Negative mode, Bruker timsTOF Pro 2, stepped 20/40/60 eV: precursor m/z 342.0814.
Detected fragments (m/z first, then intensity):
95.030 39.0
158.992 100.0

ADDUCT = [M-H]-
FORMULA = C15H18FNO5S
SMILES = C1(C(=O)O)CCN(C(=O)CC(C)S(=O)(=O)c2ccc(F)cc2)C1
NAME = 1-[3-(4-fluorobenzenesulfonyl)butanoyl]pyrrolidine-3-carboxylic acid
